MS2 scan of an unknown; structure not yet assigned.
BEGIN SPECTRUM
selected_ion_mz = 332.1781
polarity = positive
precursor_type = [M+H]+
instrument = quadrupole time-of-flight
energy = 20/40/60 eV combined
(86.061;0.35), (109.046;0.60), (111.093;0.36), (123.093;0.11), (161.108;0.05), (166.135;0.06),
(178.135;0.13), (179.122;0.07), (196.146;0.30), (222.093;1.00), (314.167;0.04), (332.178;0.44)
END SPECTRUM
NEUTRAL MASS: 331.1696
PRECURSOR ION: C18H23FN3O2+
FRAGMENTS: 314.167 C18H21FN3O+; 222.093 C12H13FNO2+; 111.093 C6H11N2+; 109.046 C7H6F+; 86.061 C4H8NO+
NEUTRAL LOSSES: H2O (water) to 314.167
DIAGNOSTIC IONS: 109.046 = fluorobenzyl
FORMULA: C18H22FN3O2
SMILES: Cc1nn(C)c(C)c1C1OCCC1NC(=O)Cc1ccccc1F
